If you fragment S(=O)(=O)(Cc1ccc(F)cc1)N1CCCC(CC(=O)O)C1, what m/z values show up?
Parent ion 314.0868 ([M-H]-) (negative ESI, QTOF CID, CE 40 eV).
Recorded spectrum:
63.963;6 = O2S-|64.971;4 = HO2S-|79.958;4 = O3S-|91.982;4 = CH2NO2S-|95.031;6 = C6H4F-|142.087;100 = C7H12NO2-
CCS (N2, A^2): 168.5
